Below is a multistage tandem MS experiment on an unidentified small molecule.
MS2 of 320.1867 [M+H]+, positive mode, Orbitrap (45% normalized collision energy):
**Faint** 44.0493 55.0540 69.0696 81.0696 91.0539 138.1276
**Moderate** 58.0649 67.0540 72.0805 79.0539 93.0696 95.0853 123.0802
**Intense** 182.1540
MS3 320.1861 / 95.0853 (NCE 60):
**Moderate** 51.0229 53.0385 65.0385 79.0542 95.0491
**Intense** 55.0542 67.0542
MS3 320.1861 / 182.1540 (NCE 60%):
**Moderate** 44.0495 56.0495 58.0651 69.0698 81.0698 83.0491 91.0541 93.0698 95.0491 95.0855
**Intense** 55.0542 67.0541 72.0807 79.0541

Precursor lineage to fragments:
C18H26NO4+, minus C11H15NO4 gives C7H11+
C18H26NO4+, minus C7H6O3 gives C11H20NO+
Formula: C18H25NO4
Smiles: O=C(O)c1ccccc1OCCN1CCCC2(CCOCC2)C1
